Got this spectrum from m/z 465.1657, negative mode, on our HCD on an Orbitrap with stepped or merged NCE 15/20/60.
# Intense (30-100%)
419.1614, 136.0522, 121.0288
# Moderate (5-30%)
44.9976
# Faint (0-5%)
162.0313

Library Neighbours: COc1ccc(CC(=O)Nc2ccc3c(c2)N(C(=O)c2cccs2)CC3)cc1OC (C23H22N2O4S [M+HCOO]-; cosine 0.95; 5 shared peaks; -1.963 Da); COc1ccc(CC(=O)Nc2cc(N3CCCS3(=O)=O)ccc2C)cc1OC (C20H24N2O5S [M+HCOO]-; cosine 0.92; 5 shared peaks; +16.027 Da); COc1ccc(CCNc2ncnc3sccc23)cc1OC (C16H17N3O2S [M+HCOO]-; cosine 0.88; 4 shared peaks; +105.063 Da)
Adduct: [M+HCOO]-
Formula: C24H24N2O5
Precursor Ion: C25H25N2O7-
Smiles: c1ccoc1C(=O)N1CCc2ccc(NC(=O)Cc3ccc(OC)c(OC)c3)cc2C1
